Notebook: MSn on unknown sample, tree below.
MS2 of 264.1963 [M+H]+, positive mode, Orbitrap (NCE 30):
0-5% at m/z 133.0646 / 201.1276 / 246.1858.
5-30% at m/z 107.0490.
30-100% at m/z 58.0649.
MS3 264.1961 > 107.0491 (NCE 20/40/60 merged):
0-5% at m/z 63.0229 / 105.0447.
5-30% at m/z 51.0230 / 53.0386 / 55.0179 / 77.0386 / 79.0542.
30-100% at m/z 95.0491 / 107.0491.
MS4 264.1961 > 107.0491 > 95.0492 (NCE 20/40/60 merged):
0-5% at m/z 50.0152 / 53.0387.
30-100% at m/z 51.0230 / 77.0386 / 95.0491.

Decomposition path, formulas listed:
C16H26NO2+ -(C9H19NO)-> C7H7O+ -(C)-> C6H7O+
Formula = C16H25NO2
Smiles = CN(C)CC(c1ccc(O)cc1)C1(O)CCCCC1
Name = Desvenlafaxine
